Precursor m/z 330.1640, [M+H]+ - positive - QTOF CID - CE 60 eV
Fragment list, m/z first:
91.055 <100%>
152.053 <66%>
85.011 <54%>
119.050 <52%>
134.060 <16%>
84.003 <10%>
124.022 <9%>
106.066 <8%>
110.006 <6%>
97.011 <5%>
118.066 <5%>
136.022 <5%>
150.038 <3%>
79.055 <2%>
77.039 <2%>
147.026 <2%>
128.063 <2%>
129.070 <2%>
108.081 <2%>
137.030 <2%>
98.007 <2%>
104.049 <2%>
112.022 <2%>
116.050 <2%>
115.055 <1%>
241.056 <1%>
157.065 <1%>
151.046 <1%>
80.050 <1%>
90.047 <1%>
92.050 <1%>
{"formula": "C18H23N3OS", "smiles": "C1(c2nc(C(C)NC(=O)c3cccc(CN(C)C)c3)cs2)CC1"}
